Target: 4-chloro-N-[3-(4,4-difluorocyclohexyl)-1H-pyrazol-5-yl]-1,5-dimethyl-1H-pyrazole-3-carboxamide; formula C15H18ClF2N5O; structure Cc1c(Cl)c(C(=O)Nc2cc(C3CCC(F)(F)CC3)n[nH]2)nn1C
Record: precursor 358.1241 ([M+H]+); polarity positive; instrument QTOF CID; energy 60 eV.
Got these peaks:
abundant (above 30% of base peak) at m/z 157.017,248.070.
less abundant (5-30%) at m/z 320.108,87.996.
low abundance (below 5%) at m/z 156.033.
CCS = 189.2
